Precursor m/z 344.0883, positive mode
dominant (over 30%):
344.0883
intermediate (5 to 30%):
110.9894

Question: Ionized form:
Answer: [M+H]+
Question: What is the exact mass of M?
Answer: 343.0813
Question: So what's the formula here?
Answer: C17H17N3OS2
Question: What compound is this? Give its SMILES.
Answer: CC(C)(C)c1ccc(-c2nnc(NC(=O)c3cccs3)s2)cc1
Question: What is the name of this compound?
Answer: N-[5-(4-tert-butylphenyl)-1,3,4-thiadiazol-2-yl]thiophene-2-carboxamide
Question: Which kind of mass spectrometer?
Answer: Orbitrap ID-X
Question: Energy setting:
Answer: NCE 20%
